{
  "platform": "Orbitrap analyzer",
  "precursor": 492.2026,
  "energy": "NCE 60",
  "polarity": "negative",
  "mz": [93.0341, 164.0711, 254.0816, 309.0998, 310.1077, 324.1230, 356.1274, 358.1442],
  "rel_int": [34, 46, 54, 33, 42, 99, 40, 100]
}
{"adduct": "[M+HCOO]-", "neutral_mass": "447.2046", "formula": "C27H29NO5", "fragments": "358.1442 C23H20NO3-, 324.1230 C19H18NO4-, 310.1077 C18H16NO4-, 254.0816 C15H12NO3-, 164.0711 C9H10NO2-, 93.0341 C6H5O-", "smiles": "CCOc1ccc(C2C(C(=O)OC)=C(C)NC3=C2C(=O)CC(c2ccc(OC)cc2)C3)cc1"}
